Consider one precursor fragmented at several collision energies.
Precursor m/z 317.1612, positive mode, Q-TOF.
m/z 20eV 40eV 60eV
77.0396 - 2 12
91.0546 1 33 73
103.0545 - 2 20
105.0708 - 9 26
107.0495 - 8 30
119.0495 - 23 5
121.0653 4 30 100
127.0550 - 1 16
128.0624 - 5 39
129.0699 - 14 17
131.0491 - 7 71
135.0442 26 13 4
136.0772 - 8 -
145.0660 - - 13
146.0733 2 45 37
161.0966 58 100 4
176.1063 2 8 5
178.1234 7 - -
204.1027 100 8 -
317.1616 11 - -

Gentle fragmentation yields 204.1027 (C12H14NO2+) as the main ion, while stronger fragmentation makes 121.0653 (C8H9O+) the main ion.
ADDUCT: [M+H]+
FORMULA: C16H20N4O3
SMILES: COc1ccc(C2CCN(C(=O)NCc3nonc3C)C2)cc1
